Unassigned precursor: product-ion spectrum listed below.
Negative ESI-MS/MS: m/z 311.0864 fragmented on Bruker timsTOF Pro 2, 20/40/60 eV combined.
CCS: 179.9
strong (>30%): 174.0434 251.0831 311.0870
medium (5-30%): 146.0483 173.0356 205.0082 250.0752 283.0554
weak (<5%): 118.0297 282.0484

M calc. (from [M-H]-): 311.0864 + 1.0073 = 312.0937 Da
Accurate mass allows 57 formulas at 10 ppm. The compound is C17H16N2O2S (+1.4 ppm, 11 rings plus double bonds).
The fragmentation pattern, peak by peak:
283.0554 C15H11N2O2S-, loss of ethylene (C2H4)
251.0831 C15H11N2O2-, loss of C2H4S
250.0752 C15H10N2O2-, loss of C2H5S
205.0082 C9H5N2O2S-, loss of C8H10
174.0434 C9H6N2O2-, loss of C8H9S
173.0356 C9H5N2O2-, loss of C8H10S
146.0483 C8H6N2O-, loss of C9H9OS
Portions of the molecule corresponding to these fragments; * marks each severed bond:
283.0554 *SCc1nc2ccc(Oc3ccccc3)cc2c(=O)[nH]1
251.0831 *Cc1nc2ccc(Oc3ccccc3)cc2c(=O)[nH]1
250.0752 *Cc1nc2ccc(Oc3ccccc3)cc2c(=O)[nH]1
205.0082 *Oc1ccc2nc(CS*)[nH]c(=O)c2c1
Pretty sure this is CCSCc1nc2ccc(Oc3ccccc3)cc2c(=O)[nH]1 - formula checks out as C17H16N2O2S.
